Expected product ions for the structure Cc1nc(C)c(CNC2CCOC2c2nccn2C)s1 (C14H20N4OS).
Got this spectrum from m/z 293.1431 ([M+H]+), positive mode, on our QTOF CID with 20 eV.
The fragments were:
126.0380 | 100% (C6H8NS+); 128.0315 | 4%; 128.0350 | 2%; 150.1021 | 9% (C8H12N3+); 168.1137 | 46% (C8H14N3O+); 180.1140 | 14% (C9H14N3O+); 293.1419 | 15%
